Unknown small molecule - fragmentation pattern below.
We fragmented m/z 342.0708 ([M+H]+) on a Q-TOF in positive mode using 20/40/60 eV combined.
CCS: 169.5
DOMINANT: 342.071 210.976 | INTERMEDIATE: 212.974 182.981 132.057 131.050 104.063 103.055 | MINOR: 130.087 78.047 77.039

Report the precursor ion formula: C15H21BrNO3+
Looking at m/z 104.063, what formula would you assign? C8H8+
Which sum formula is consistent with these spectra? C15H20BrNO3
What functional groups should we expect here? alcohol, methoxy, tertiary amine, benzene ring, pyrrolidine, aryl bromide
Inferred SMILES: COC1CC(CO)N(Cc2cc(Br)cc3c2OCC3)C1
